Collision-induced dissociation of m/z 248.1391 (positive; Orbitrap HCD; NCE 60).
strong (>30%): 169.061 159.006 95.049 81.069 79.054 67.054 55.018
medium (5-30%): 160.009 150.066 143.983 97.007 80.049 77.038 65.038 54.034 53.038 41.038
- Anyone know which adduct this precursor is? [M+H-H2O]+
- Ion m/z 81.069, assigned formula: C6H9+
- For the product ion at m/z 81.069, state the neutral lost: C7H9N3O2
- Write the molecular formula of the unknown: C13H19N3O3
- Index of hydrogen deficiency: 6
- Proposed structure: Cc1n[nH]c(=O)c(C(=O)NCC2CCCC2O)c1C
